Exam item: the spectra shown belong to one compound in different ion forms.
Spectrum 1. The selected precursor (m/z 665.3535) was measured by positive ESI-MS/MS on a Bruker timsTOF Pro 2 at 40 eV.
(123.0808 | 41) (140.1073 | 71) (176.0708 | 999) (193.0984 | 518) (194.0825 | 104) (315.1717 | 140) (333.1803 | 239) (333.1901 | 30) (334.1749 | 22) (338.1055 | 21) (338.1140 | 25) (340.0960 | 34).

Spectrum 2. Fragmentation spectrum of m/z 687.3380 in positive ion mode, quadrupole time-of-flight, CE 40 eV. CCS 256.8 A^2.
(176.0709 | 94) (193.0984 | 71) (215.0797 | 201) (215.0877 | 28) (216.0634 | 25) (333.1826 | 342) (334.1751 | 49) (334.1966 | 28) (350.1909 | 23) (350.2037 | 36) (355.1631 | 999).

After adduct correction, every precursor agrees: 332.1731 from 665.3535 as [2M+H]+; 332.1744 from 687.3380 as [2M+Na]+.
FORMULA	C18H24N2O4
FRAGMENTS	from the [2M+H]+ precursor, 333.1803 C18H25N2O4+, 315.1717 C18H23N2O3+, 193.0984 C10H13N2O2+, 176.0708 C10H10NO2+, 140.1073 C8H14NO+
SMILES	C(=O)(O)CC1(NC(=O)c2cccc(NC(C)=O)c2C)CCCCC1
